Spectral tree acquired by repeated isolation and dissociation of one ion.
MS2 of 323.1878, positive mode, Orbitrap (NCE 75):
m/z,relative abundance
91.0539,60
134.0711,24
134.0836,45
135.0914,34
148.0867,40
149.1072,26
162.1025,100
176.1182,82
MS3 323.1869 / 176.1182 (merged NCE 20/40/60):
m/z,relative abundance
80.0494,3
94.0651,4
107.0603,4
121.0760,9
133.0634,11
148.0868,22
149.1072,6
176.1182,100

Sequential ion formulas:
C19H23N4O+, minus C9H9NO gives C10H14N3+
Question: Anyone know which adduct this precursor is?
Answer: [M+H]+
Question: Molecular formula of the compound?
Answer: C19H22N4O
Question: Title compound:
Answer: 1-Benzyl-4-(5,6,7,8-tetrahydroquinazolin-4-yl)piperazin-2-one
Question: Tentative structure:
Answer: O=C1CN(c2ncnc3c2CCCC3)CCN1Cc1ccccc1
